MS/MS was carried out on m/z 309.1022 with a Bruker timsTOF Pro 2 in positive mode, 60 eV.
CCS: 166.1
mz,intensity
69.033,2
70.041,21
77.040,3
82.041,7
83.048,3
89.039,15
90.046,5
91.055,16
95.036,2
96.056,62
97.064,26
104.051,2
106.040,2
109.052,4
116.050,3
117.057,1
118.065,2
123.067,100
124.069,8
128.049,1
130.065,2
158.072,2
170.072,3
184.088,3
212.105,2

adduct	[M+H]+
candidate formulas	C10H17FN4O4S (-1.7 ppm), C13H16N4O3S (+2.0 ppm), C14H17N2O4P (+7.6 ppm), C17H18ClFO2 (-9.8 ppm); 56 CHNOPSFCl formulas within 10 ppm
formula	C13H16N4O3S
rdbe	8
groups	methoxy, sulfonamide, benzene ring
smiles	c1ccc(S(=O)(=O)N2CCn3cnnc3C2)cc1COC
